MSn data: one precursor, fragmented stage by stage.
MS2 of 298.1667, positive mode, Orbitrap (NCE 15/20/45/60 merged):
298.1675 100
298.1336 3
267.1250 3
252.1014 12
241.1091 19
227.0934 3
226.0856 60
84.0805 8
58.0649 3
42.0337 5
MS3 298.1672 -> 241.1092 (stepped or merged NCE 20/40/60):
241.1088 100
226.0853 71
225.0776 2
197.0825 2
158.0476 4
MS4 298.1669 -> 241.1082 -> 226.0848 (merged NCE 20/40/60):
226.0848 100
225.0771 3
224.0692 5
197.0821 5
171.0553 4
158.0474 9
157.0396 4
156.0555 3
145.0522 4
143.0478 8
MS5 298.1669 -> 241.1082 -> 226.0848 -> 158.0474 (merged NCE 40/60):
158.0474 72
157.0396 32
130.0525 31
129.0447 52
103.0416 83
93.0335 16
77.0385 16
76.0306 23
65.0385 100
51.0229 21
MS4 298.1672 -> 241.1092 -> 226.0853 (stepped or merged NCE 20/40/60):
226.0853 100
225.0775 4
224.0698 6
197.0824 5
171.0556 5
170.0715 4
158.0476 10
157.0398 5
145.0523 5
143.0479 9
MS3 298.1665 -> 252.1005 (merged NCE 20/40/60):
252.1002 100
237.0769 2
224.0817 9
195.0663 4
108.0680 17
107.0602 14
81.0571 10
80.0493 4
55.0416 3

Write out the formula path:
C16H20N5O+ -(C3H7N)-> C13H13N4O+ -(CH3)-> C12H10N4O+
C16H20N5O+ -(C3H7N)-> C13H13N4O+ -(CH3)-> C12H10N4O+
C16H20N5O+ -(C2H8N)-> C14H12N4O+
ADDUCT: [M+H]+
FORMULA: C16H19N5O
SMILES: CN1CCN(c2cc3c(nn2)Oc2ccccc2N3C)CC1
NAME: Pipofezine
